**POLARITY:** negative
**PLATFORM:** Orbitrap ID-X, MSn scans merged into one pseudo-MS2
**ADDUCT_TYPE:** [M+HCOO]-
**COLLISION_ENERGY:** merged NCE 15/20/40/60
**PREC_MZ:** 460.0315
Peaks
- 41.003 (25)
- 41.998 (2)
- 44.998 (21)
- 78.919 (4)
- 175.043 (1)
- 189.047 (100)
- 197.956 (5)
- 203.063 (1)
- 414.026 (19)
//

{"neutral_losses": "CH2O2 (formic acid from the adduct) to 414.026", "formula": "C19H15BrFN3O2", "smiles": "O=C(NCCn1nc(-c2ccc(F)cc2)ccc1=O)c1cccc(Br)c1"}
